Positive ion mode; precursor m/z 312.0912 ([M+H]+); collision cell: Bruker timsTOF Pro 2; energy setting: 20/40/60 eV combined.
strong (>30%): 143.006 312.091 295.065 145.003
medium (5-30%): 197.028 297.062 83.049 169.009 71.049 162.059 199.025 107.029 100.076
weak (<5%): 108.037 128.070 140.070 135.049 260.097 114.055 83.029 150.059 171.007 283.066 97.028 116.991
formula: C14H15ClFN3O2
groups: primary amine, benzene ring, aryl fluoride, aryl chloride
smiles: NCC1CCOC1c1nc(Cc2c(F)cccc2Cl)no1
name: 1-[(2S,3S)-2-{3-[(2-chloro-6-fluorophenyl)methyl]-1,2,4-oxadiazol-5-yl}oxolan-3-yl]methanamine
